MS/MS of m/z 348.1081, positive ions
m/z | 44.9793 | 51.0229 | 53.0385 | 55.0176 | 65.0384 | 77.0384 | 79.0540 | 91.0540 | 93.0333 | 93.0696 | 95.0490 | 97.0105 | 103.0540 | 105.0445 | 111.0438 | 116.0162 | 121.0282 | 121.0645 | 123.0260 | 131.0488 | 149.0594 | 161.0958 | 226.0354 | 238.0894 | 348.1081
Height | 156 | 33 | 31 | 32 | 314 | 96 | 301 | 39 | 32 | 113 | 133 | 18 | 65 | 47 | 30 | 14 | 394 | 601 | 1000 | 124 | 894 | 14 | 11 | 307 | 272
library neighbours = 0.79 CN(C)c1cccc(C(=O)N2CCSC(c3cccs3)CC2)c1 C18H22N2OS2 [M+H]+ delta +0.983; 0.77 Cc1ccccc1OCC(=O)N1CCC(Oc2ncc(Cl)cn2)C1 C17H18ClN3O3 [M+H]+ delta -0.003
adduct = [M+H]+
neutral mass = 347.1014
formula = C18H21NO2S2
precursor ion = C18H22NO2S2+
fragments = 149.0594 C9H9O2+, 123.0260 C7H7S+, 121.0645 C8H9O+
diagnostic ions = 77.0384 = phenyl
smiles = CCOc1ccccc1C(=O)N1CCSC(c2cccs2)CC1
instrument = Orbitrap ID-X, MSn scans merged into one pseudo-MS2
collision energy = NCE 15/20/40/60 merged
